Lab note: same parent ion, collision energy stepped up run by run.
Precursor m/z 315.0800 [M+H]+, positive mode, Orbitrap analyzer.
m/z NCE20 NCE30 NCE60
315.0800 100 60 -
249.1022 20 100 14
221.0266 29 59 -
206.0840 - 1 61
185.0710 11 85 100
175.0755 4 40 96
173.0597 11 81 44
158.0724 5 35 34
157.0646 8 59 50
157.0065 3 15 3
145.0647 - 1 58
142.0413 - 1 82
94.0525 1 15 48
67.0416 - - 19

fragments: 221.0266 C11H9O3S+; 158.0724 C11H10O+; 157.0646 C11H9O+; 157.0065 C5H5N2O2S+; 145.0647 C10H9O+; 142.0413 C10H6O+; 94.0525 C5H6N2+
formula: C16H14N2O3S
smiles: COc1ccc2cc(S(=O)(=O)Nc3ccccn3)ccc2c1
